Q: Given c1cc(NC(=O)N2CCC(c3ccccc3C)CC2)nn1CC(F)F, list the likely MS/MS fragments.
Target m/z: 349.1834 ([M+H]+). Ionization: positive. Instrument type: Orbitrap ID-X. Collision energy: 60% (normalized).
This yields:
mz,intensity
176.143,25
174.047,67
154.041,41
131.085,10
105.069,22
84.080,100
56.049,56
55.054,18
